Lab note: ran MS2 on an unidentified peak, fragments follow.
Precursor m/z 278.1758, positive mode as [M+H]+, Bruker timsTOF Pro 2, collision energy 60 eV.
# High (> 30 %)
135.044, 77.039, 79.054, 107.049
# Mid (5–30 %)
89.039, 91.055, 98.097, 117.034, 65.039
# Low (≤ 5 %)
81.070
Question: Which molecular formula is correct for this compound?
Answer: C16H23NO3
Question: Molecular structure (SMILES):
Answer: c1cc(CN2CCCC(C)C2CCO)cc(C(=O)O)c1
